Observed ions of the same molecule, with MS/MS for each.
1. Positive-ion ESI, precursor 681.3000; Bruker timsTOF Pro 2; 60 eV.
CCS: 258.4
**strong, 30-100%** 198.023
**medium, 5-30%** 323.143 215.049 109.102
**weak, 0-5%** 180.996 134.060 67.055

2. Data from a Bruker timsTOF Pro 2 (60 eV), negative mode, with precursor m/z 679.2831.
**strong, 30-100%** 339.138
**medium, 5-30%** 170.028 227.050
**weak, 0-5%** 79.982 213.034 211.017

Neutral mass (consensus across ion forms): 340.1464 from 681.3000 as [2M+H]+, 340.1452 from 679.2831 as [2M-H]-
FORMULA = C16H24N2O4S
FRAGMENTS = from the [2M-H]- precursor, 339.138 C16H23N2O4S-; 170.028 C7H8NO2S-
SMILES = Cc1c(C(=O)NCC2(O)CCCCCC2)cccc1S(N)(=O)=O
